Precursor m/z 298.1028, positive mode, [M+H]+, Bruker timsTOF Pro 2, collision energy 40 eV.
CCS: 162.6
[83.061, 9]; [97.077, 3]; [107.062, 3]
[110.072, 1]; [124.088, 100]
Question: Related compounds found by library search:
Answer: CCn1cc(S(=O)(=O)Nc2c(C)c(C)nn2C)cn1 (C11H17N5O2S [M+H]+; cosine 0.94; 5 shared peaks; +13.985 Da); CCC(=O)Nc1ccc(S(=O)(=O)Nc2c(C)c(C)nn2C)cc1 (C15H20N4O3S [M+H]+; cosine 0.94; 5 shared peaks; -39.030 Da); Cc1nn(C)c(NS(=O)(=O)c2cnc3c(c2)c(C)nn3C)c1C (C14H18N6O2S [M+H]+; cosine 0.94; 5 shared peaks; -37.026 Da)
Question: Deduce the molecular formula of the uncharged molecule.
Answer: C13H16FN3O2S
Question: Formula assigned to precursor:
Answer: C13H17FN3O2S+
Question: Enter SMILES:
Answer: Cc1ccc(F)cc1S(=O)(=O)Nc1c(C)c(C)nn1C
